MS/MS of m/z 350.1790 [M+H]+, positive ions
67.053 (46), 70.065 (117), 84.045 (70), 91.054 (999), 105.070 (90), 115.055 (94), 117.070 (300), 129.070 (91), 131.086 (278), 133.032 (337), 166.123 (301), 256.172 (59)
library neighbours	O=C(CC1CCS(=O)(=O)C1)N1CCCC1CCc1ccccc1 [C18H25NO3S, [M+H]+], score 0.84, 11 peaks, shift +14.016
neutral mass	349.1712
formula	C19H27NO3S
fragments	166.123 C10H16NO+, 133.032 C5H9O2S+, 131.086 C10H11+, 117.070 C9H9+, 91.054 C7H7+
diagnostic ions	91.054 = benzyl/tropylium, 70.065 = pyrrolinium (proline/pyrrolidine immonium)
groups	amide; sulfone; benzene ring; pyrrolidine
smiles	CCC(c1ccccc1)C1CCCN1C(=O)CC1CCS(=O)(=O)C1
name	3-{2-oxo-2-[2-(1-phenylpropyl)pyrrolidin-1-yl]ethyl}-1lambda6-thiolane-1,1-dione
instrument	Bruker timsTOF Pro 2
collision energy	60 eV
ccs	179.1
